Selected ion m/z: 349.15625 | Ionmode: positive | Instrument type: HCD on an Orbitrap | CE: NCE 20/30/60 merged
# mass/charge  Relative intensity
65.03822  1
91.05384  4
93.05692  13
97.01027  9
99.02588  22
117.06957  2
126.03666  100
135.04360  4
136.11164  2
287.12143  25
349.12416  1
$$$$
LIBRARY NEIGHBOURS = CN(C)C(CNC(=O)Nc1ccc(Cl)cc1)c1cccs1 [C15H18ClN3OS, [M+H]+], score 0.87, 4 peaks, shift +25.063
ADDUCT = [M+H]+
FORMULA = C18H24N2O3S
FRAGMENTS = 287.12143 C16H19N2OS+; 126.03666 C6H8NS+; 99.02588 C5H7S+
DIAGNOSTIC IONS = 91.05384 = benzyl/tropylium
SMILES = O=C(NCCCc1ccccc1)NCC(OCCO)c1cccs1
